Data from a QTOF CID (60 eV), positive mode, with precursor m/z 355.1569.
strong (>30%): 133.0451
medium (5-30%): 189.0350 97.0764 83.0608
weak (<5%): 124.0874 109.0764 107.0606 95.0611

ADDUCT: [M+H]+
FORMULA: C19H19FN4O2
SMILES: N1(C(=O)c2ccc(-c3ccc(F)cc3)o2)CCNCC1c1nccn1C
